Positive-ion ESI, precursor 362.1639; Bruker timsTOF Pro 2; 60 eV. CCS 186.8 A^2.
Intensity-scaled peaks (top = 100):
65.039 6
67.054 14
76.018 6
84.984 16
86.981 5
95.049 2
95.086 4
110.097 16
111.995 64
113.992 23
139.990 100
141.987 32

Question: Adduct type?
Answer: [M+H]+
Question: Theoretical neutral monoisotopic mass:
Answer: 361.1557
Question: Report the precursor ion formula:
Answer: C19H25ClN3O2+
Question: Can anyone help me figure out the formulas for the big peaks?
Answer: 139.990 C6H3ClNO+; 111.995 C5H3ClN+; 110.097 C7H12N+; 95.086 C7H11+; 76.018 C5H2N+; 67.054 C5H7+; 65.039 C5H5+
Question: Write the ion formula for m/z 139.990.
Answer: C6H3ClNO+
Question: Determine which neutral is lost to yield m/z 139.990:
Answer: C13H22N2O
Question: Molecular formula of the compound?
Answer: C19H24ClN3O2
Question: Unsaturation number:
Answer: 9
Question: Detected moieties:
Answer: amide; pyridine; aryl chloride
Question: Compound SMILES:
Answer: O=C(NC1CCCCCN(C(=O)c2ccncc2Cl)C1)C1CC12CC2
Question: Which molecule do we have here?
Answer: N-[1-(3-chloropyridine-4-carbonyl)azocan-3-yl]spiro[2.2]pentane-1-carboxamide
